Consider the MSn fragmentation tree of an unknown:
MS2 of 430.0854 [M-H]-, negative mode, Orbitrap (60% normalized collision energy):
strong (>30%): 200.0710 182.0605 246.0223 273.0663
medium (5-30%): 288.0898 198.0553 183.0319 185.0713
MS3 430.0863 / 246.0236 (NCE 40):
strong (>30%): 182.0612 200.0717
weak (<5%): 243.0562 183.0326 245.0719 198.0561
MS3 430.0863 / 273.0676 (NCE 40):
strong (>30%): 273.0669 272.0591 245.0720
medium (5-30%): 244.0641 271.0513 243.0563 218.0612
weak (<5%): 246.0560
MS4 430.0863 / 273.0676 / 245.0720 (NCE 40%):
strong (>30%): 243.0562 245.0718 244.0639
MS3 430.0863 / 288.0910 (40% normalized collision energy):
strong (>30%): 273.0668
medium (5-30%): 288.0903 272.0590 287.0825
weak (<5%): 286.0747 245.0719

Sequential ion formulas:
C23H16N3O4S-, minus C11H8N2O gives C12H8NO3S-
Neutral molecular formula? C23H17N3O4S
Which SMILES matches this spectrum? CN1C(=O)c2cccc3c(S(=O)(=O)Nc4ccc(Oc5ccncc5)cc4)ccc1c23
